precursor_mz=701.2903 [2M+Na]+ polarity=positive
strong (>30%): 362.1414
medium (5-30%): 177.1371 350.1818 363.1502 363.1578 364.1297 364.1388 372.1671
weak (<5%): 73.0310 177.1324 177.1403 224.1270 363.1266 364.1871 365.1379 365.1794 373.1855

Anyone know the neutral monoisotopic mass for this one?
339.1514
So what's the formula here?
C17H23ClFN3O
Enter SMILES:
O=C(NCc1ccc(Cl)cc1F)N1CCC(N2CCCC2)CC1
Instrument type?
Bruker timsTOF Pro 2
CE:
40 eV
Collision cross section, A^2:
258.5
